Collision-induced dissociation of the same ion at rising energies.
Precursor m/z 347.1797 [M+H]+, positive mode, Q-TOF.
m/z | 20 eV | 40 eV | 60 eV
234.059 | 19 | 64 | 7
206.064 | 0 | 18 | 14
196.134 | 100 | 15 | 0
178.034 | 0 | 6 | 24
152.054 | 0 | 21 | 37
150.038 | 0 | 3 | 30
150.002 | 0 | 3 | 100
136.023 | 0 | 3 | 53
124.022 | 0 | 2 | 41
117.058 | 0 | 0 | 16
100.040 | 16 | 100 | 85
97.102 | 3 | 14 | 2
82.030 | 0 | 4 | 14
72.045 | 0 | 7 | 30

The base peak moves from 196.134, C11H18NO2+, at the lowest energy to 150.002, C7H4NOS+, at the highest.
1. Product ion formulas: 234.059 C12H12NO2S+, 206.064 C11H12NOS+, 196.134 C11H18NO2+, 178.034 C9H8NOS+, 152.054 C8H10NS+, 150.038 C8H8NS+, 150.002 C7H4NOS+, 136.023 C7H6NS+
2. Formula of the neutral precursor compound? C19H26N2O2S
3. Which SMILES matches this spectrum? CCC1(CNC(=O)CCC(=O)N2CCSc3ccccc32)CCC1
